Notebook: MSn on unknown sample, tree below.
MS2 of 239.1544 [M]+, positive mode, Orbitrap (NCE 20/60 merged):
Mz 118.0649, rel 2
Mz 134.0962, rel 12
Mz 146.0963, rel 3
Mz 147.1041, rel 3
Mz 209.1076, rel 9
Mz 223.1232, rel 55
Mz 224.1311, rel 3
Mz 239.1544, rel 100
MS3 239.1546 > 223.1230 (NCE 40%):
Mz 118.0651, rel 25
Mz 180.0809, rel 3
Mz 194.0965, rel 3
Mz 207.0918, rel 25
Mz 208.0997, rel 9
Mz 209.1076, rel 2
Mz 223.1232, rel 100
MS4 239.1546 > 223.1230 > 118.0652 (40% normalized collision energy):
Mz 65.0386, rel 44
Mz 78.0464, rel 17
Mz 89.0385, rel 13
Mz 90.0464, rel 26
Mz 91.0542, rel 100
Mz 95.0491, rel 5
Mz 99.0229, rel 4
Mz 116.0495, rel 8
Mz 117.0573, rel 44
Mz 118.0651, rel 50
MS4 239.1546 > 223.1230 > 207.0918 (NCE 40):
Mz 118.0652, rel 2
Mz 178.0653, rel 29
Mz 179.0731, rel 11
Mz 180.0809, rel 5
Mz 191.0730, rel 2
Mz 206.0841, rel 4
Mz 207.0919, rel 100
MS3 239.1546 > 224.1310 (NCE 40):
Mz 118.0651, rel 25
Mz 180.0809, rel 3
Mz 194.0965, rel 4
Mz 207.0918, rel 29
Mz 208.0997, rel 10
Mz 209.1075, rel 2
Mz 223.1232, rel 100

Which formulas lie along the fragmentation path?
C16H19N2+ -(CH4)-> C15H15N2+ -(C7H7N)-> C8H8N+
C16H19N2+ -(CH4)-> C15H15N2+ -(CH4)-> C14H11N2+
C16H19N2+ -(CH3)-> C15H16N2+
Suggest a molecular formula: C16H19N2+. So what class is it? Styrenes. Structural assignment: CN(C)c1ccc(C=Cc2cccc[n+]2C)cc1. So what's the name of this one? N,N-dimethyl-4-[2-(1-methylpyridin-1-ium-2-yl)ethenyl]aniline.
